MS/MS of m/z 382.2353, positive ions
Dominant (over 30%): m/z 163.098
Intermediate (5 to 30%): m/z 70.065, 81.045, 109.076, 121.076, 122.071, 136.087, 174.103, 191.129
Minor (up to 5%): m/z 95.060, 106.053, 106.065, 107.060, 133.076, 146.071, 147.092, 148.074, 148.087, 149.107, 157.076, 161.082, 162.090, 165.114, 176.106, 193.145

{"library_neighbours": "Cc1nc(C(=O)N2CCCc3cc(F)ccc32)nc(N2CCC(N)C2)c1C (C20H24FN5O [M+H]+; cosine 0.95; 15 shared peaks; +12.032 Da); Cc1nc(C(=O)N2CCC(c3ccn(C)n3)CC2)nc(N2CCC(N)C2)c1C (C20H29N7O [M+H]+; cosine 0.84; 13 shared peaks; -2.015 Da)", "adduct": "[M+H]+", "neutral_mass": "381.2277", "formula": "C20H27N7O", "fragments": "191.129 C10H15N4+; 163.098 C8H11N4+; 136.087 C7H10N3+; 121.076 C7H9N2+; 70.065 C4H8N+", "diagnostic_ions": "70.065 = pyrrolinium (proline/pyrrolidine immonium)", "groups": "amide; primary amine; pyrrolidine; pyrazole; pyrimidine", "smiles": "Cc1nc(C(=O)N2CCn3nc(C4CC4)cc3C2)nc(N2CCC(N)C2)c1C", "instrument": "Orbitrap ID-X", "collision_energy": "NCE 60%"}
